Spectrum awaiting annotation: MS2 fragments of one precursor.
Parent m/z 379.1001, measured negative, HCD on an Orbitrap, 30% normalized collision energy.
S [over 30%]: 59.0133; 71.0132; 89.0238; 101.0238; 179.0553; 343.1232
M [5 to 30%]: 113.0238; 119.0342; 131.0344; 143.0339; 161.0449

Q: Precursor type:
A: [M+Cl]-
Q: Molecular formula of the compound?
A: C12H24O11
Q: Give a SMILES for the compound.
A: OC1C(CO)OC(OC(C(O)CO)C(O)C(O)CO)C(O)C1O
